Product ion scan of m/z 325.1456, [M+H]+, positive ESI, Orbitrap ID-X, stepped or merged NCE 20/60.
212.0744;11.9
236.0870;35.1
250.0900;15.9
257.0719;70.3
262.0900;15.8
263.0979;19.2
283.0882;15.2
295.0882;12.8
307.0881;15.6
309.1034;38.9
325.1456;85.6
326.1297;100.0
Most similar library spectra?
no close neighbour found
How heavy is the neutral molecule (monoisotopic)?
324.1386
Top-ranked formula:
C18H17FN4O
What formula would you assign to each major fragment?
263.0979 C17H12FN2+, 262.0900 C17H11FN2+, 257.0719 C17H9N2O+, 250.0900 C16H11FN2+, 236.0870 C16H11FN+
Structural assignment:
NC(=O)c1cccc2[nH]c(-c3ccc(C4CCCN4)cc3F)nc12
